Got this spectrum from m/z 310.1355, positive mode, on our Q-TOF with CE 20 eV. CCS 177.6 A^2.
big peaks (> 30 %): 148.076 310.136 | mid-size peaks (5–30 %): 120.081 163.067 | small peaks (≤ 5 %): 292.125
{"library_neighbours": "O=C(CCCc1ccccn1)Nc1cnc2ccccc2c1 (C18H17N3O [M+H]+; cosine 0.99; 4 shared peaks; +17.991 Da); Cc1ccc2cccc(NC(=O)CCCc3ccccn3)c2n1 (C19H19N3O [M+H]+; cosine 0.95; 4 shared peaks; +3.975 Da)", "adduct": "[M+H]+", "formula": "C18H16FN3O", "smiles": "O=C(CCCc1ccccn1)Nc1cnc2c(F)cccc2c1"}
